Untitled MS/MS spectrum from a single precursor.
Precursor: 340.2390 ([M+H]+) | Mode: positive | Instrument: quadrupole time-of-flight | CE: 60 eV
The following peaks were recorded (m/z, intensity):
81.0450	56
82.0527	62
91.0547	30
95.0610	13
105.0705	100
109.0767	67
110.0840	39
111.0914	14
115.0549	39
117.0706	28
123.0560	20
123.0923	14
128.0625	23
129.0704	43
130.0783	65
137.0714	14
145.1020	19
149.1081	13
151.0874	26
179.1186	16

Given [M+H]+, one obtains M = 340.2390 - 1.0073 = 339.2317 Da.
We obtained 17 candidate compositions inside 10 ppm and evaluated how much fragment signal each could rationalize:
C18H30FN3O2 -1.4 ppm, 86%
C21H29N3O +1.9 ppm, 98%
C14H26FN9 +6.5 ppm, 87%
C18H33N3OS -8.0 ppm, 83%
Alternative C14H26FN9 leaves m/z 151.0874 unexplained; C21H29N3O annotates it as C8H11N2O+.
C21H29N3O was retained as the molecular formula: +1.9 ppm, RDBE 9, best fragment agreement.
What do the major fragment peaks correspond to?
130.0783 C10H10+, loss of C11H20N3O
109.0767 C6H9N2+, loss of C15H21NO
105.0705 C8H9+, loss of C13H21N3O
82.0527 C4H6N2+, loss of C17H24NO
81.0450 C4H5N2+, loss of C17H25NO
Substructures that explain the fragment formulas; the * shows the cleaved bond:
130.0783 *c1cccc(C2CC(*)C2)c1
109.0767 *C(*)c1nccn1CC
105.0705 *C(*)c1cccc(C)c1
82.0527 *Cn1ccnc1*
Pretty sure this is CCn1ccnc1C1OCCCC1NC1CC(c2cccc(C)c2)C1 - formula checks out as C21H29N3O.
